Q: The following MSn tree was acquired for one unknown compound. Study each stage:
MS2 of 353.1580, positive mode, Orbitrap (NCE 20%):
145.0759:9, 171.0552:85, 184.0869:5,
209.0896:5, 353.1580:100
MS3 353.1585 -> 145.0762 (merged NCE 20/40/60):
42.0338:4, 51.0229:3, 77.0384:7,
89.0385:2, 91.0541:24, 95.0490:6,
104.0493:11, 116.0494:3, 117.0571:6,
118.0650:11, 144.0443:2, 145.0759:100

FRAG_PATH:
C17H20F3N4O+ -(C8H11F3N2O)-> C9H9N2+
Q: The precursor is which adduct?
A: [M+H]+
Q: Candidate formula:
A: C17H19F3N4O
Q: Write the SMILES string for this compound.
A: FC(F)(F)CN1CCC(CNC(=O)c2cncn2-c2ccccc2)C1
